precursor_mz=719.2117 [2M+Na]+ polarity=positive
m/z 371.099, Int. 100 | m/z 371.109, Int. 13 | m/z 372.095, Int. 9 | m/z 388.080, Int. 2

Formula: C20H16N2O4
Precursor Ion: C40H32N4NaO8+
Instrument: Bruker timsTOF Pro 2
Collision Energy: 20 eV
Ccs: 246.9
